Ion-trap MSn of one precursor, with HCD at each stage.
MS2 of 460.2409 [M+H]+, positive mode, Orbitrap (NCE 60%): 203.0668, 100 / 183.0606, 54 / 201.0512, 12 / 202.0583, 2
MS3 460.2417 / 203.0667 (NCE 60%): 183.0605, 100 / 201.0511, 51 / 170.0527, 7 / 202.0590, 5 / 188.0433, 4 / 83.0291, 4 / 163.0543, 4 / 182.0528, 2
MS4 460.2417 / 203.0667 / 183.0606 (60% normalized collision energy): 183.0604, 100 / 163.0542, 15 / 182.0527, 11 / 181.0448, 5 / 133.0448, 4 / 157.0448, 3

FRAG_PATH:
C25H32F2N3O3+, minus C12H23N3O3 gives C13H9F2+, minus FH gives C13H8F+
Q: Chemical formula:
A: C25H31F2N3O3
Q: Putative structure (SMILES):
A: CCC(C)C(NC(=O)N1CCN(C(c2ccc(F)cc2)c2ccc(F)cc2)CC1)C(=O)OC
Q: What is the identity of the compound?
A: C25H31F2N3O3
